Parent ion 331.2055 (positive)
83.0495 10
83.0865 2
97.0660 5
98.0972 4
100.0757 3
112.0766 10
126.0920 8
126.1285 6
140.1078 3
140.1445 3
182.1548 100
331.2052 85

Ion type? [M+H]+. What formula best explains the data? C16H30N2O3S. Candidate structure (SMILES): CC1(C)CCN(C(=O)NCCS(=O)(=O)C2CC2)CC(C)(C)C1. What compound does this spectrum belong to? N-[2-(cyclopropanesulfonyl)ethyl]-3,3,5,5-tetramethylazepane-1-carboxamide. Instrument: Bruker timsTOF Pro 2. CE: stepped 20/40/60 eV. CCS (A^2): 178.3.
